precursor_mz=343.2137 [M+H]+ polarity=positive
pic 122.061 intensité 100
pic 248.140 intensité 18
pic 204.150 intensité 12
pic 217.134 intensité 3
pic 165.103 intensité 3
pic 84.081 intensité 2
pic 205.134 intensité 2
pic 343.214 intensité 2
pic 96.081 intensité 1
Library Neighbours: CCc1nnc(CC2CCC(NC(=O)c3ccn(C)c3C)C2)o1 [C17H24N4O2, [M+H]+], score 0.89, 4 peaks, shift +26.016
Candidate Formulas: C16H27FN4O3 (-0.9 ppm), C19H26N4O2 (+2.5 ppm), C11H30N6O4S (+4.4 ppm), C14H32FN2O4P (-5.7 ppm), C16H32F2O3S (+7.0 ppm); 33 CHNOPSFCl formulas within 10 ppm
Formula: C19H26N4O2
Fragments: 248.140 C13H18N3O2+; 204.150 C12H18N3+; 122.061 C7H8NO+
Smiles: Cc1ccc(C(=O)NCCN(C(=O)c2ccc(C)n2C)C2CC2)n1C
Instrument: Bruker timsTOF Pro 2
Collision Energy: 20 eV
Ccs: 186.9
